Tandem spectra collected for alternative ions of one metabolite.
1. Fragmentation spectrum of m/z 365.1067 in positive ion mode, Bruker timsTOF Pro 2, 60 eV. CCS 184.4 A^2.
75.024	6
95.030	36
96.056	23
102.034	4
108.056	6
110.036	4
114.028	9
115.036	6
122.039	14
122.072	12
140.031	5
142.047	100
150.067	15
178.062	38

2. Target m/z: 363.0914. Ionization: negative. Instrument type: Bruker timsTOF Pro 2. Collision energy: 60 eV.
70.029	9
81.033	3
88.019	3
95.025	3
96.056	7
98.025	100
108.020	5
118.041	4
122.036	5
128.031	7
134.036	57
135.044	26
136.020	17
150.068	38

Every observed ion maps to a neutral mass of 364.0994 from 365.1067 as [M+H]+, 364.0987 from 363.0914 as [M-H]-.
Q: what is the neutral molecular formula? C16H14F2N4O4. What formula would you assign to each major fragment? from the [M-H]- precursor, 150.068 C7H8N3O-, 136.020 C7H3FNO-, 134.036 C6H4N3O-, 98.025 C4H4NO2-, 70.029 C3H4NO-. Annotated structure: O=C(O)Cn1ccc(NC(=O)C2CC(=O)N(c3ccc(F)cc3F)C2)n1.
